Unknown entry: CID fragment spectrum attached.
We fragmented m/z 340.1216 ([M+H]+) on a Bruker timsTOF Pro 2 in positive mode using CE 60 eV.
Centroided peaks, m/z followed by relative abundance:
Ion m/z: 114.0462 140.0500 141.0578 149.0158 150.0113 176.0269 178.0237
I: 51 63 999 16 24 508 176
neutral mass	339.1138
formula	C19H18ClN3O
smiles	c1cc(CNCCc2cccc(C(N)=O)c2)c2ncccc2c1Cl
